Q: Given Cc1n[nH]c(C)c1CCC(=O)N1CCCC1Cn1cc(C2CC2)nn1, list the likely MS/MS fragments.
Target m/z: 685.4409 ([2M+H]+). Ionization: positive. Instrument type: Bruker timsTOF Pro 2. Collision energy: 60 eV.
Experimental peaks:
strong (>30%): 126.092 [C7H12NO+] 234.161 [C13H20N3O+]
medium (5-30%): 109.077 [C6H9N2+]
weak (<5%): 343.226 [C18H27N6O+]
